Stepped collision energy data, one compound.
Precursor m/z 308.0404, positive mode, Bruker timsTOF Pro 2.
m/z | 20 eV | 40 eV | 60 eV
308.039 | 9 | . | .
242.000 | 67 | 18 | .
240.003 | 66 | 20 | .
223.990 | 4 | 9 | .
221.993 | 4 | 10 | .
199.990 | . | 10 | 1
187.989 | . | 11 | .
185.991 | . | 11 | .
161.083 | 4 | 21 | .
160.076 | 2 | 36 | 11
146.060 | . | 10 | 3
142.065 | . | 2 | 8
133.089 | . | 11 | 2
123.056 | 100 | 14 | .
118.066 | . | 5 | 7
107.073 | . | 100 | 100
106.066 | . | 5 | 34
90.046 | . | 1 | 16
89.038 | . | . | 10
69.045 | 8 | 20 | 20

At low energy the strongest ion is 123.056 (C6H7N2O+), but at high energy 107.073 (C7H9N+) outgrows it.
How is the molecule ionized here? [M+H]+
Fragment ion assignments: 240.003 C10H11BrNO+, 185.991 C7H9BrN+, 161.083 C10H11NO+, 160.076 C10H10NO+, 146.060 C9H8NO+, 133.089 C9H11N+, 123.056 C6H7N2O+, 107.073 C7H9N+
Provide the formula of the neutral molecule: C13H14BrN3O
Structure, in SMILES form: Cc1cc(NC(=O)CCn2cccn2)ccc1Br
Which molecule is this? N-(4-bromo-3-methylphenyl)-3-(1H-pyrazol-1-yl)propanamide
